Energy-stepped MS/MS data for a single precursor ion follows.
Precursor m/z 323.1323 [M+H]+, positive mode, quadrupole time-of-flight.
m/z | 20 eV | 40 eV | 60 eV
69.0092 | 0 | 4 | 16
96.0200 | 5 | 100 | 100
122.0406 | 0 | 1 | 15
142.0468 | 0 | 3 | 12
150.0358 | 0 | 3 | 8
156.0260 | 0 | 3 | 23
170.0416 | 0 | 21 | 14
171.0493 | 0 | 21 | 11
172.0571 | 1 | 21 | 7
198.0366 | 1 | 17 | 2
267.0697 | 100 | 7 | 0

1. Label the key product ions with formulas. 267.0697 C11H9F2N4O2+; 198.0366 C9H6F2NO2+; 172.0571 C8H8F2NO+; 170.0416 C8H6F2NO+; 156.0260 C7H4F2NO+; 142.0468 C7H6F2N+; 122.0406 C7H5FN+
2. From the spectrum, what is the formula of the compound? C15H16F2N4O2
3. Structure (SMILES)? CC(C)(C)n1cnc(C(=O)N2CCOc3c2ccc(F)c3F)n1
4. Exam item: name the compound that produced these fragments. 4-(1-tert-butyl-1H-1,2,4-triazole-3-carbonyl)-7,8-difluoro-3,4-dihydro-2H-1,4-benzoxazine
